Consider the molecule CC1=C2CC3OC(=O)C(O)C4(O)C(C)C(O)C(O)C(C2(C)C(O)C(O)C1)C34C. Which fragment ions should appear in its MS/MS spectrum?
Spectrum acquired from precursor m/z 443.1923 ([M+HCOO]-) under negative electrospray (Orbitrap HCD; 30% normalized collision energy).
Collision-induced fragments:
strong (>30%): 44.9978 [CHO2-] 379.1739 [C20H27O7-]
medium (5-30%): 75.0084 [C2H3O3-] 317.1739 [C19H25O4-] 333.1687 [C19H25O5-] 335.1844 [C19H27O5-] 361.1631 [C20H25O6-] 397.1846 [C20H29O8-]
weak (<5%): 73.0291 [C3H5O2-] 241.1587 259.1689 [C17H23O2-] 281.1534 289.1794 [C18H25O3-] 299.1634 [C19H23O3-] 303.1588 [C18H23O4-] 305.1743 [C18H25O4-] 307.1898 [C18H27O4-] 443.1908
